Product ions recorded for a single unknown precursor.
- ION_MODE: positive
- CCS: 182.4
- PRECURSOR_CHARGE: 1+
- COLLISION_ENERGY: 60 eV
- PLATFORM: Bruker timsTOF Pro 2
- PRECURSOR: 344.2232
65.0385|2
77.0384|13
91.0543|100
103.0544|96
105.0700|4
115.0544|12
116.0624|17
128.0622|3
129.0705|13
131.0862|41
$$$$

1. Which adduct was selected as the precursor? [M+H]+
2. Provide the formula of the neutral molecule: C21H29NO3
3. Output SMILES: CCOC1CC(O)C12CCN(C(=O)C1(c3ccccc3)CCC1)CC2
